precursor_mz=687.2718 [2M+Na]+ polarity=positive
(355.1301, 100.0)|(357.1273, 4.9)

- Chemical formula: C17H21ClN4O
- Instrument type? Bruker timsTOF Pro 2
- Which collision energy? 40 eV
- Collision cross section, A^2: 266.4
